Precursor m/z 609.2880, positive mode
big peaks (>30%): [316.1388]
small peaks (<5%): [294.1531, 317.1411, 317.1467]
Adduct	[2M+Na]+
Formula	C13H19N5O3
Fragments	316.1388 C13H19N5NaO3+
Instrument	Bruker timsTOF Pro 2
Collision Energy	20 eV
Ccs	223.6
